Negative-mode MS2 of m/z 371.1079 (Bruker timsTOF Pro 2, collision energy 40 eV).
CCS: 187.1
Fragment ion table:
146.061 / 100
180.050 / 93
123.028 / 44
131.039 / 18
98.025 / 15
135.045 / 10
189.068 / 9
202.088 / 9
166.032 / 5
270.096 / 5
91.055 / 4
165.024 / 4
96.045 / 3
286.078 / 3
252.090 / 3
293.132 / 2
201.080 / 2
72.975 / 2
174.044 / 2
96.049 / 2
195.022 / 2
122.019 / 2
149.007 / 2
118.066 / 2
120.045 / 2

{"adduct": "[M-H]-", "formula": "C19H20N2O4S", "smiles": "CN1C(=O)CC(C(=O)NCCc2ccc(C(=O)O)cc2)C1c1cccs1"}
